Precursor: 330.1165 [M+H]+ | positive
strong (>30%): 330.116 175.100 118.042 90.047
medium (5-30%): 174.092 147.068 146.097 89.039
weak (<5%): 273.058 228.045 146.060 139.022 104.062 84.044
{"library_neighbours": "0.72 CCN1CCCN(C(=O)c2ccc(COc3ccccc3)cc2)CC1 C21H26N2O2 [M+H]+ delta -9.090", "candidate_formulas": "C11H25ClN3O2PS (-0.4 ppm), C18H19NO3S (+2.0 ppm), C18H16FNO4 (+8.8 ppm); 59 CHNOPSFCl formulas within 10 ppm", "formula": "C18H19NO3S", "fragments": "175.100 C11H13NO+, 118.042 C8H6O+, 90.047 C7H6+", "groups": "amide; sulfone; benzene ring", "smiles": "Cc1ccc(S(=O)(=O)Cc2ccc(C(=O)N3CCC3)cc2)cc1", "instrument": "Bruker timsTOF Pro 2", "collision_energy": "stepped 20/40/60 eV", "ccs": "186.1"}
